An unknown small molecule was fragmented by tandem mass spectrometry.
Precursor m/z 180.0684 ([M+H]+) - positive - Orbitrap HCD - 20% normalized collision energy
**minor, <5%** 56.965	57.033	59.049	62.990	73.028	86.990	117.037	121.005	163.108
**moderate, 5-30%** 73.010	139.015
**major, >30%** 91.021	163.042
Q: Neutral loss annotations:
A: H3N (ammonia) to 163.042
Q: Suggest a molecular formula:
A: C6H13NO3S
Q: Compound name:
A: Fudosteine
Q: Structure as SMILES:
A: S(CCCO)CC(N)C(=O)O
